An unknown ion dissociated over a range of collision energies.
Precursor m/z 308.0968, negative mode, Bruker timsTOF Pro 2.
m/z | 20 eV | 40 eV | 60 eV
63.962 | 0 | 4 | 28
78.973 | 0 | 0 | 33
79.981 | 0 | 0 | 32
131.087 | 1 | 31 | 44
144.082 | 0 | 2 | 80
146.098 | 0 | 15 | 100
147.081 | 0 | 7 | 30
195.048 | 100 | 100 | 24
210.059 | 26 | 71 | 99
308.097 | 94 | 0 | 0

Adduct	[M-H]-
Fragments	210.059 C10H12NO2S-; 195.048 C10H11O2S-; 131.087 C10H11-; 79.981 H2NO2S-; 78.973 HNO2S-; 63.962 O2S-
Formula	C15H19NO4S
Name	2-(5,6,7,8-tetrahydronaphthalene-2-sulfonamido)pent-4-enoic acid
Smiles	C=CCC(NS(=O)(=O)c1ccc2c(c1)CCCC2)C(=O)O
